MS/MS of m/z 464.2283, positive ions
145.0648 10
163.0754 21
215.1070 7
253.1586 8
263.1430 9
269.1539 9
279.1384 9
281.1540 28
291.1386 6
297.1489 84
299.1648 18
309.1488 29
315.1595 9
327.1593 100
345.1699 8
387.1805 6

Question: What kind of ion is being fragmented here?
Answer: [M+NH4]+
Question: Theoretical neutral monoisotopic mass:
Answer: 446.1941
Question: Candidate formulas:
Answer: C17H36ClN2O7P (-0.9 ppm), C24H30O8 (+0.9 ppm), C20H29F3N4O2S (-4.2 ppm); 94 CHNOPSFCl formulas within 5 ppm
Question: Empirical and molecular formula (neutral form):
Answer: C24H30O8
Question: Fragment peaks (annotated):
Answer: 327.1593 C20H23O4+, 309.1488 C20H21O3+, 297.1489 C19H21O3+
Question: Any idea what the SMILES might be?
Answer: CC(=O)OCC12C(=O)CC(C)C3(CC(c4ccoc4)OC3OC(C)=O)C1CCCC21CO1
Question: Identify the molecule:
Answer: Gnaphalidin
Question: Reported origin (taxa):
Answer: Teucrium gnaphalodes
Question: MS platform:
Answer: Orbitrap ID-X
Question: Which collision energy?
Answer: NCE 20
